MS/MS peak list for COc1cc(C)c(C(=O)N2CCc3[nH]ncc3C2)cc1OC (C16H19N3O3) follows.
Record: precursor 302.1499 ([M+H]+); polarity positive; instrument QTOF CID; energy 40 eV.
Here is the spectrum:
+++ 30-100%: 151.0755 [C9H11O2+] / 179.0704 [C10H11O3+]
++ 5-30%: 108.0579 / 121.0287 / 136.0521 [C6H6N3O+] / 150.0666 [C7H8N3O+]
CCS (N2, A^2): 173.6
